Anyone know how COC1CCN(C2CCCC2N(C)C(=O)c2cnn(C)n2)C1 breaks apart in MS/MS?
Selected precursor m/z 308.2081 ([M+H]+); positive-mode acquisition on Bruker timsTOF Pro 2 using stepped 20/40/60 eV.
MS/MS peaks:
67.0546:0.03[C5H7+] 83.0237:0.07 110.0352:0.77[C4H4N3O+] 123.0677:0.02[C5H7N4+] 141.0778:0.14[C5H9N4O+] 207.1246:1.00[C10H15N4O+] 308.2084:0.08[C15H26N5O2+]
CCS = 172.7
